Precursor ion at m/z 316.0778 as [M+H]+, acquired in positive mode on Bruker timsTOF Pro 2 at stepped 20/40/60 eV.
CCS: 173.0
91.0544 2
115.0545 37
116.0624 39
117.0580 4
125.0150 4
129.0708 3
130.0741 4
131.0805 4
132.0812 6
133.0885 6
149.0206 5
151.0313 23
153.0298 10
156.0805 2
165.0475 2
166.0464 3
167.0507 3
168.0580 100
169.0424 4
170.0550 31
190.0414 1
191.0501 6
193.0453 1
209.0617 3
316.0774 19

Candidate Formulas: C7H18ClN7OS2 (+0.8 ppm), C10H11F2N7OS (-2.7 ppm), C14H18ClNO3S (+3.0 ppm), C13H18NO4PS (+3.5 ppm), C15H13N3O3S (+8.8 ppm); 60 CHNOPSFCl formulas within 10 ppm
Formula: C14H18ClNO3S
Fragments: 168.0580 C9H11ClN+, 151.0313 C9H8Cl+, 132.0812 C9H10N+, 116.0624 C9H8+, 115.0545 C9H7+
Rdbe: 6
Smiles: CCCS(=O)(=O)CC(=O)NC1CC1c1cccc(Cl)c1
Name: N-[2-(3-chlorophenyl)cyclopropyl]-2-(propane-1-sulfonyl)acetamide
